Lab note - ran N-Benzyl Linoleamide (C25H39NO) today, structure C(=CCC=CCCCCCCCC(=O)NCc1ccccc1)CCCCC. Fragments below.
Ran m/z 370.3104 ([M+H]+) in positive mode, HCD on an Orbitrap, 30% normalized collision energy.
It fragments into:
strong (>30%): 91.0543 [C7H7+]
medium (5-30%): 108.0810 [C7H10N+]
weak (<5%): 69.0699 [C5H9+] 83.0857 [C6H11+] 95.0856 [C7H11+] 81.0700 [C6H9+] 109.1015 [C8H13+] 106.0654 [C7H8N+]
